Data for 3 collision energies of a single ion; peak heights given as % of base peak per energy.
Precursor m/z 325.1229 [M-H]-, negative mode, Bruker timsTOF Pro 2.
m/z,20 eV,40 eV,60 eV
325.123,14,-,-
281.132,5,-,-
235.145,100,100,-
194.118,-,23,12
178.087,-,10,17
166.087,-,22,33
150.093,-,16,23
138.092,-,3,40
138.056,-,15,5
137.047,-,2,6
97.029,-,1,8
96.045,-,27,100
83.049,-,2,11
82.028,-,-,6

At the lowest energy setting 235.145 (C13H19N2O2-) is the base peak; at the highest, 96.045 (C5H6NO-) is.
FRAGMENTS	235.145 C13H19N2O2-; 178.087 C10H12NO2-; 166.087 C9H12NO2-; 150.093 C9H12NO-; 138.092 C8H12NO-; 138.056 C7H8NO2-; 96.045 C5H6NO-; 83.049 C5H7O-
FORMULA	C15H22N2O4S
SMILES	O=C(NC1(C(=O)O)CCSC1)C1CC(=O)N(C2CCCC2)C1
